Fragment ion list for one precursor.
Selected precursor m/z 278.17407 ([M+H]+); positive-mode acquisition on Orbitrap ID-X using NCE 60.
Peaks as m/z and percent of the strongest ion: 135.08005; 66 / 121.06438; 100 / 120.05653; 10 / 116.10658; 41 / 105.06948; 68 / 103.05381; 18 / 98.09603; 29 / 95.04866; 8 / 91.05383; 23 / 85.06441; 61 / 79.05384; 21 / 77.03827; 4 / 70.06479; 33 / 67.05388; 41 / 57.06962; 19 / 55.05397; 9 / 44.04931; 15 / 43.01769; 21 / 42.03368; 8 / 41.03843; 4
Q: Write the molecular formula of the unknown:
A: C16H23NO3
Q: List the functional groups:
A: amide, methoxy, benzene ring
Q: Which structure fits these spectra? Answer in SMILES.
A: COc1cccc(CCC(=O)N(C)CC2CCCO2)c1
